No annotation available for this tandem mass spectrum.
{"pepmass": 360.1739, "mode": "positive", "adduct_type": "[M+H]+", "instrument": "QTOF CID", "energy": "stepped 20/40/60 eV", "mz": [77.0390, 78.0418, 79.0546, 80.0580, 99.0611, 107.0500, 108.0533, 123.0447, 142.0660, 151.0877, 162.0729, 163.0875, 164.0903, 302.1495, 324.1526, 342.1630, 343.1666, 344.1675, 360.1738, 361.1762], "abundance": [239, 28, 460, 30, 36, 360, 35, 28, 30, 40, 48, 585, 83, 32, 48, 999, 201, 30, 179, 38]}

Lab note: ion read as [M+H]+, so M = 360.1739 - 1.0073 = 359.1666 Da.
Got 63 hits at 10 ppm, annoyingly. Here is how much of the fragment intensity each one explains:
C16H23F2N3O4 +2.7 ppm, 95%
C12H22FN9OS +3.9 ppm, 94%
C19H22FN3O3 +5.9 ppm, 93%
Formula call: C16H23F2N3O4 | +2.7 ppm | RDBE 6
Assign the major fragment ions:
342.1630 C16H22F2N3O3+, loss of water (H2O)
324.1526 C16H20F2N3O2+, loss of two waters (H4O2)
162.0729 C7H10F2NO+, loss of C9H14N2O3
79.0546 C6H7+, loss of C10H17F2N3O4
77.0390 C6H5+, loss of C10H19F2N3O4
This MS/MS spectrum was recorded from Cc1noc(C2CC(O)C(CNC(=O)C(F)(F)C3CCOCC3)C2)n1, which has the formula C16H23F2N3O4.
